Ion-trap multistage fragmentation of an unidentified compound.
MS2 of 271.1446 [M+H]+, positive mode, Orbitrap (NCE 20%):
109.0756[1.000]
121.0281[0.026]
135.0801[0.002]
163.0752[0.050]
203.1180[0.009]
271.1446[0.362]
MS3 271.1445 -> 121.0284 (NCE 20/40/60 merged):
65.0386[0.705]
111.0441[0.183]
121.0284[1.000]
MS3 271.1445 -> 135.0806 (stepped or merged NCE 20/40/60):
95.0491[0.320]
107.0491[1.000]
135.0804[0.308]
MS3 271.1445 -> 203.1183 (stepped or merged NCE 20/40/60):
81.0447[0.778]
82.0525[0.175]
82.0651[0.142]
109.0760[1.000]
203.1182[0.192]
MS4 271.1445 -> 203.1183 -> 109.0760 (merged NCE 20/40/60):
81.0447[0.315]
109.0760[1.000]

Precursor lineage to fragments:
C16H19N2O2+ -(C9H14N2)-> C7H5O2+
C16H19N2O2+ -(C7H8N2O)-> C9H11O+
C16H19N2O2+ -(C4H4O)-> C12H15N2O+ -(C6H6O)-> C6H9N2+
1. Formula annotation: C16H18N2O2
2. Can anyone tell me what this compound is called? ciproxifan
3. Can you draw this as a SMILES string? O=C(c1ccc(OCCCc2cnc[nH]2)cc1)C1CC1
